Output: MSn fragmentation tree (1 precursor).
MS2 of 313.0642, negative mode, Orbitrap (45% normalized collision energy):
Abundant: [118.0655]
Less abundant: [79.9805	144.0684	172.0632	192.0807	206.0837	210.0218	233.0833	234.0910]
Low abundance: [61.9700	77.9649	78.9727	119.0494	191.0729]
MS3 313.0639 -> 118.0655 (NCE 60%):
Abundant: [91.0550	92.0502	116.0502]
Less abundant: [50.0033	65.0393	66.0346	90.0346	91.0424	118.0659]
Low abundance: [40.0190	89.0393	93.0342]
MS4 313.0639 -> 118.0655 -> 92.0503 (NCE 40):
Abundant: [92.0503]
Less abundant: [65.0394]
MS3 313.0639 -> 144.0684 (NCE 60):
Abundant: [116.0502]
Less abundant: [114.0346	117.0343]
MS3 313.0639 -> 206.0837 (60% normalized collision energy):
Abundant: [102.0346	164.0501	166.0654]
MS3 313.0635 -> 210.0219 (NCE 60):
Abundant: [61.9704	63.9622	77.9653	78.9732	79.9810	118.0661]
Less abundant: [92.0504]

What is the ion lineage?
C16H13N2O3S- -(C8H5NO3S)-> C8H8N- -(C2H2)-> C6H6N-
Which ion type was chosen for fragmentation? [M-H]-. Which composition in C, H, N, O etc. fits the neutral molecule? C16H14N2O3S. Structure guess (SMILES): Cc1onc(-c2ccccc2)c1-c1ccc(S(N)(=O)=O)cc1. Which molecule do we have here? Valdecoxib.
